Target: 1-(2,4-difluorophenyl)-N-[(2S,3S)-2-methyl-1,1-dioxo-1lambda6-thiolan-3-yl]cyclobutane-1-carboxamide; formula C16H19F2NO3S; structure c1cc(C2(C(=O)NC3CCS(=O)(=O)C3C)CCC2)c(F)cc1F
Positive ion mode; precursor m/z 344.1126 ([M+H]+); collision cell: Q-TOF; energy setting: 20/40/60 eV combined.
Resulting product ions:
# +++, 30-100%
127.036, 167.067
# ++, 5-30%
139.036, 344.114
# +, 0-5%
119.030, 147.061, 152.044
